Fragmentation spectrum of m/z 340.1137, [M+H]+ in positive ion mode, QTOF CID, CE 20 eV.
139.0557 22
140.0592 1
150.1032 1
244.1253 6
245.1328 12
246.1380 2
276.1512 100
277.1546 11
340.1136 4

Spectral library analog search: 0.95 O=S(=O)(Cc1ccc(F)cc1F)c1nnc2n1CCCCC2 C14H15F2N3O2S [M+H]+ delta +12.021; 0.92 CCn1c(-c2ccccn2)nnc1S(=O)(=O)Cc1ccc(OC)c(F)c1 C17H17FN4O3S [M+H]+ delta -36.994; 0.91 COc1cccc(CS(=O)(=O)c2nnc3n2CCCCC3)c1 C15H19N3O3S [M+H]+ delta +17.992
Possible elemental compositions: C15H18FN3O3S (+3.3 ppm), C13H20F2NO5P (+5.0 ppm), C12H22NO8P (-5.5 ppm); 74 CHNOPSFCl formulas within 10 ppm
Molecular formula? C15H18FN3O3S
Lost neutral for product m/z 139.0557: C7H11N3O2S
Please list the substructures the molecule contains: sulfone, methoxy, benzene ring, aryl fluoride
Give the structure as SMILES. COc1ccc(CS(=O)(=O)c2nnc3n2CCCCC3)cc1F
